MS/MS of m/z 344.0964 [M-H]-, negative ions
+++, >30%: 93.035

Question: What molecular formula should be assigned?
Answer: C18H19NO4S
Question: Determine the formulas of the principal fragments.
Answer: 93.035 C6H5O-
Question: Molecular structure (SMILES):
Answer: O=C(CCCOc1ccccc1)NC1CS(=O)(=O)c2ccccc21
Question: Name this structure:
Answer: N-(1,1-dioxo-2,3-dihydro-1lambda6-benzothiophen-3-yl)-4-phenoxybutanamide
Question: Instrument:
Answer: Bruker timsTOF Pro 2
Question: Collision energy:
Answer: 40 eV
Question: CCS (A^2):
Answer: 182.7
